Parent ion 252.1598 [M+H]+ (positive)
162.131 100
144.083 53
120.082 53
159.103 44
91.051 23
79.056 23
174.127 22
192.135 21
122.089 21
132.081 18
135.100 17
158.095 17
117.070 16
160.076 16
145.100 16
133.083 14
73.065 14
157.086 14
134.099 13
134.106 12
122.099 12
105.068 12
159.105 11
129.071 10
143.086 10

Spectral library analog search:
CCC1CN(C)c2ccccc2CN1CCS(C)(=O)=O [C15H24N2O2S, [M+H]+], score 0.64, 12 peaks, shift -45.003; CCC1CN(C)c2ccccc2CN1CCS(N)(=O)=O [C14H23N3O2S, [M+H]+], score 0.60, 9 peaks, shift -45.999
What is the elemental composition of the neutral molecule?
C14H21NO3
Best-matching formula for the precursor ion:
C14H22NO3+
Interpreted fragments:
174.127 C12H16N+, 160.076 C10H10NO+, 158.095 C11H12N+, 132.081 C9H10N+, 120.082 C8H10N+, 117.070 C9H9+, 105.068 C8H9+, 73.065 C4H9O+
Report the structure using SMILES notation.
COC(C)(C)C(=O)Nc1cc(CO)c(C)cc1C
MS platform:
Bruker timsTOF Pro 2
Which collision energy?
40 eV
Collision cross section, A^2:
159.9
